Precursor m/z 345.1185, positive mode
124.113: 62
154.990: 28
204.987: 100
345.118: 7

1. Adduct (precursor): [M+H]+
2. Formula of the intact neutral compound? C16H19ClF2N2O2
3. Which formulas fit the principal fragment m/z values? 204.987 C8H4ClF2O2+; 154.990 C7H4ClO2+; 124.113 C8H14N+
4. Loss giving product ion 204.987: C8H16N2
5. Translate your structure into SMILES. O=C(NC1CC(N2CCCC2)C1)c1ccc(OC(F)F)c(Cl)c1
6. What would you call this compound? 3-chloro-4-(difluoromethoxy)-N-[(1s,3s)-3-(pyrrolidin-1-yl)cyclobutyl]benzamide
7. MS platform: Bruker timsTOF Pro 2
8. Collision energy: 40 eV
9. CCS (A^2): 182.4
